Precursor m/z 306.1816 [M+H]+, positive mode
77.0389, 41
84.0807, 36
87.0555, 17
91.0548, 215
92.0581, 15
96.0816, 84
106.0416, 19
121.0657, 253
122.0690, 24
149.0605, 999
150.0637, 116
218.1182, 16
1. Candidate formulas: C16H23N3O3 (+1.3 ppm), C13H24FN3O4 (-2.5 ppm), C14H28NO4P (-4.2 ppm), C14H22F3N3O (+9.3 ppm); 15 CHNOPSFCl formulas within 10 ppm
2. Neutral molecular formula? C16H23N3O3
3. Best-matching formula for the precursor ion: C16H24N3O3+
4. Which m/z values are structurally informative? 84.0807 = tetrahydropyridinium (piperidine type); 77.0389 = phenyl
5. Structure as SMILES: COc1cc(C(=O)NC2CCN(CC(N)=O)CC2)ccc1C
6. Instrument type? Bruker timsTOF Pro 2
7. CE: 40 eV
8. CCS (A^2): 178.5
